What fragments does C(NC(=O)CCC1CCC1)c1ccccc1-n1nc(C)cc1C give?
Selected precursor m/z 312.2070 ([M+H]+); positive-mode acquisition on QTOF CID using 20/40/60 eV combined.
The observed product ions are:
115.0547 5
117.0701 3
129.0577 4 C9H7N+
130.0653 3 C9H8N+
141.0698 3
143.0737 9 C10H9N+
144.0812 10 C10H10N+
167.0738 6 C12H9N+
168.0802 6 C12H10N+
169.0779 8 C11H9N2+
170.0844 11 C11H10N2+
185.1081 100 C12H13N2+
202.1346 15 C12H16N3+
312.2075 61 C19H26N3O+
